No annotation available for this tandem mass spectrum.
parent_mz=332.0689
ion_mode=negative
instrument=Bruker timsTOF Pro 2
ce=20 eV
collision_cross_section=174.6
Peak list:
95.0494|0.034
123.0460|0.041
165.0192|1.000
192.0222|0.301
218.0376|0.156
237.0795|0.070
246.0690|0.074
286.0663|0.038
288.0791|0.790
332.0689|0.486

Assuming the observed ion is [M-H]-, M is 332.0689 + 1.0073 = 333.0762 Da.
formula_candidates=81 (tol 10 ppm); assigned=C17H16ClNO4; error=-1.8 ppm; rdbe=10
Reading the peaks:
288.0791 C16H15ClNO2-, loss of carbon dioxide (CO2)
246.0690 C14H13ClNO-, loss of C3H2O3
237.0795 C15H11NO2-, loss of C2H4ClO2
218.0376 C12H9ClNO-, loss of C5H6O3
192.0222 C10H7ClNO-, loss of C7H8O3
165.0192 C8H5O4-, loss of C9H10ClN
123.0460 C7H7O2-, loss of C10H8ClNO2
Fragment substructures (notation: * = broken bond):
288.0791 *Cc1occ(C)c1C(=O)N1CCc2cc(Cl)ccc2C1
237.0795 *c1ccc2c(c1)CCN(C(=O)c1c(C)coc1*)C2
192.0222 *C(=O)N1CCc2cc(Cl)ccc2C1
165.0192 *C(=O)c1c(C)coc1CC(=O)O
Note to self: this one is Clc1ccc2c(c1)CCN(C(=O)c1c(C)coc1CC(=O)O)C2, C17H16ClNO4.
